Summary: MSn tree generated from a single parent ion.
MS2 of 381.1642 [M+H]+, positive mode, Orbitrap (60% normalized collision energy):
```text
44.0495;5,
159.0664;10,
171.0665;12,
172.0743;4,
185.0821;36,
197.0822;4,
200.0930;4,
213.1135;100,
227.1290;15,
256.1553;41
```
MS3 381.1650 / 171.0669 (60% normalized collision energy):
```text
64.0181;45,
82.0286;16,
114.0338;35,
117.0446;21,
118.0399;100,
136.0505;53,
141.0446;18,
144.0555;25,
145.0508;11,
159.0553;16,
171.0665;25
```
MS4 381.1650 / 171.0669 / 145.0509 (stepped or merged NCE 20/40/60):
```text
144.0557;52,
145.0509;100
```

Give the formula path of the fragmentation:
C17H20F3N6O+, minus C8H13F3N2O gives C9H7N4+, minus C2H2 gives C7H5N4+
Q: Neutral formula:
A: C17H19F3N6O
Q: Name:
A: Upadacitinib
Q: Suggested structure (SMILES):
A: CCC1CN(C(=O)NCC(F)(F)F)CC1c1cnc2cnc3[nH]ccc3n12
